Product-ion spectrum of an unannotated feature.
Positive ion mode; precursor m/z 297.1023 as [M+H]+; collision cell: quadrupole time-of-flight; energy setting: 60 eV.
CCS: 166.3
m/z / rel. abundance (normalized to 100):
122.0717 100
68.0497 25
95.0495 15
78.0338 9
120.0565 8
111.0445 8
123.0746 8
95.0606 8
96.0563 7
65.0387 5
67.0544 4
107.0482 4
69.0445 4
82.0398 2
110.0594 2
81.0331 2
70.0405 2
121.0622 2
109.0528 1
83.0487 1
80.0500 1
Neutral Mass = 296.0943
Formula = C12H16N4O3S
Rdbe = 7
Smiles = c1(S(=O)(=O)NC2CCCn3ncnc32)cc(C)oc1C
